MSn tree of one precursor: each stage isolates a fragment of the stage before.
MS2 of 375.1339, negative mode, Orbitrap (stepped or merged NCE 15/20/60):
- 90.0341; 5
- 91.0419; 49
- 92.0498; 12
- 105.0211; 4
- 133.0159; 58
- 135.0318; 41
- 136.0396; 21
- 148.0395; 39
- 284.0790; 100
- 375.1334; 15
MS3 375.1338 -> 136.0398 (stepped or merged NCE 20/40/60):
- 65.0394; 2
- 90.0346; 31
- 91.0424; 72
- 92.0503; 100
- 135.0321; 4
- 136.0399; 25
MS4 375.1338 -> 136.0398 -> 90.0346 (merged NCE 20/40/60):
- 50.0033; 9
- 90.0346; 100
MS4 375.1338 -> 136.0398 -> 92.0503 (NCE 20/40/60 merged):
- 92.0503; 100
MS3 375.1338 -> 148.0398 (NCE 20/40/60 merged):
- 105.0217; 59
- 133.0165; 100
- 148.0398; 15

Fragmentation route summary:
C22H19N2O4- -(C15H13NO2)-> C7H6NO2- -(CH2O2)-> C6H4N-
C22H19N2O4- -(C15H13NO2)-> C7H6NO2- -(CO2)-> C6H6N-
C22H19N2O4- -(C14H13NO2)-> C8H6NO2-
1. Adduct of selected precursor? [M-H]-
2. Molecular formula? C22H20N2O4
3. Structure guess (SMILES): COc1cccc(C=NNc2ccccc2C(=O)O)c1OCc1ccccc1
